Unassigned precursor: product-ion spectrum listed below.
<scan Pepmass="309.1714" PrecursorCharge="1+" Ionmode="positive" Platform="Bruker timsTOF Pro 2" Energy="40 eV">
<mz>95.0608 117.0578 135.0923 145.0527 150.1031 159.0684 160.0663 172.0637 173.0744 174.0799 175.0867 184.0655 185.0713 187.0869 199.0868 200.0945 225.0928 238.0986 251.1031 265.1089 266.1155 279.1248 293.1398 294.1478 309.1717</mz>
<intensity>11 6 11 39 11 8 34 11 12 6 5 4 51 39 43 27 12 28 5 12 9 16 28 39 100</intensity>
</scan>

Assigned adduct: [M+H]+. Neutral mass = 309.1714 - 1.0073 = 308.1641 Da.
How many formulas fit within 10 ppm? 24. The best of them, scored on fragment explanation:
C10H22ClFN8 +0.4 ppm, 81%
C18H20N4O +1.3 ppm, 85%
C8H18F2N10O +2.6 ppm, 83%
Result: C18H20N4O (+1.3 ppm, RDBE 11). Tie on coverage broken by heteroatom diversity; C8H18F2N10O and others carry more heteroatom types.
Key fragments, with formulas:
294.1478 C17H18N4O+, loss of a methyl radical (CH3)
293.1398 C17H17N4O+, loss of CH4
199.0868 C12H11N2O+, loss of C6H10N2
187.0869 C11H11N2O+, loss of C7H10N2
185.0713 C11H9N2O+, loss of C7H12N2
Structural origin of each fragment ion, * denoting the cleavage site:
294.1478 *Oc1cccc2c(N3CCC(c4ccn[nH]4)CC3)ccnc12
293.1398 *Oc1cccc2c(N3CCC(c4ccn[nH]4)CC3)ccnc12
Matched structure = 8-methoxy-4-[4-(1H-pyrazol-5-yl)piperidin-1-yl]quinoline, C18H20N4O, COc1cccc2c(N3CCC(c4ccn[nH]4)CC3)ccnc12
